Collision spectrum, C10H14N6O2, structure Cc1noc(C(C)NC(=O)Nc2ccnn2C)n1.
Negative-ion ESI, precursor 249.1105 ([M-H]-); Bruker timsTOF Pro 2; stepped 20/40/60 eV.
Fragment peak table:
LOW [below 5%]: 94.0412 [C4H4N3-], 249.1102 [C10H13N6O2-]
MID [5-30%]: 85.0412 [C3H5N2O-]
HIGH [above 30% of base peak]: 81.0341, 96.0572 [C4H6N3-], 111.0200
CCS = 162.1
